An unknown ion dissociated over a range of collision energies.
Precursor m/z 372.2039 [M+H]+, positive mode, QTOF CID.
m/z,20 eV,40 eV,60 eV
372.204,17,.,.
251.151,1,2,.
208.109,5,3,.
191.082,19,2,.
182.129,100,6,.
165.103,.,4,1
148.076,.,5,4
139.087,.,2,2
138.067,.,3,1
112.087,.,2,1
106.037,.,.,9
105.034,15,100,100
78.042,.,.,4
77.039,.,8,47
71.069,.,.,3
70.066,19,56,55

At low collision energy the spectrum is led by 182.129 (C9H16N3O+); at high energy, 105.034 (C7H5O+) takes over.
Peak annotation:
191.082 C10H11N2O2+, 182.129 C9H16N3O+, 105.034 C7H5O+, 77.039 C6H5+, 70.066 C4H8N+
Candidate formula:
C19H25N5O3
Structure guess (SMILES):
CC(C)c1nc(C2CCCN2C(=O)NCCNC(=O)c2ccccc2)no1
